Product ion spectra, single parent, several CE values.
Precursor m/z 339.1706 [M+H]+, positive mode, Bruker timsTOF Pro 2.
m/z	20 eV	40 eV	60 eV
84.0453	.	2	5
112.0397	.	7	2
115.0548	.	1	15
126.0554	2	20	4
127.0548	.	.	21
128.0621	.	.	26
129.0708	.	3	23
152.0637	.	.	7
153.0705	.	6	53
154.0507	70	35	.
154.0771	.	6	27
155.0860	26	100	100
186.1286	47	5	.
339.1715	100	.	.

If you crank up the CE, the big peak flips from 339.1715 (C20H23N2O3+) to 155.0860 (C12H11+).
Fragments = 186.1286 C13H16N+, 155.0860 C12H11+, 154.0771 C12H10+, 154.0507 C7H8NO3+, 153.0705 C12H9+, 129.0708 C10H9+, 128.0621 C10H8+, 127.0548 C10H7+
Formula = C20H22N2O3
Name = 3-(2,5-dioxopyrrolidin-1-yl)-N-methyl-N-[2-(naphthalen-1-yl)ethyl]propanamide
Smiles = CN(CCc1cccc2ccccc12)C(=O)CCN1C(=O)CCC1=O
